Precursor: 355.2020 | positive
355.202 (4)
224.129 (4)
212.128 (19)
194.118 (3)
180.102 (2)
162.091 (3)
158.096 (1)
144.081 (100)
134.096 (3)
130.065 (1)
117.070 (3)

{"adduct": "[M+H]+", "candidate_formulas": "C12H28FN6O3P (+0.8 ppm), C21H26N2O3 (+1.1 ppm), C16H26F4N2O2 (+4.8 ppm); 21 CHNOPSFCl formulas within 5 ppm", "formula": "C21H26N2O3", "fragments": "224.129 C12H18NO3+; 212.128 C11H18NO3+; 144.081 C10H10N+", "class": "Yohimbine alkaloids", "np_class": "Alkaloids > Tryptophan alkaloids", "groups": "ester, alcohol, methoxy, tertiary amine, benzene ring, indole, piperidine", "name": ".beta.-Yohimbine", "smiles": "COC(=O)C1C(O)CCC2CN3CCc4c([nH]c5ccccc45)C3CC21", "reported_from": "Catharanthus roseus, Rauvolfia serpentina, Uncaria callophylla and others", "instrument": "Orbitrap ID-X", "collision_energy": "NCE 45"}
